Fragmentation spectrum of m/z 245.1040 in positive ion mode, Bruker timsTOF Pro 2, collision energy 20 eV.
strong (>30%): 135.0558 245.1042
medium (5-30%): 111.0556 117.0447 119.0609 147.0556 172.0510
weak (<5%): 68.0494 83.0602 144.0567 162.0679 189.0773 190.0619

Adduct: [M+H]+
Formula: C12H12N4O2
Smiles: CCc1nc(Cn2ccc(C)c(C#N)c2=O)no1
Name: 1-[(5-ethyl-1,2,4-oxadiazol-3-yl)methyl]-4-methyl-2-oxo-1,2-dihydropyridine-3-carbonitrile
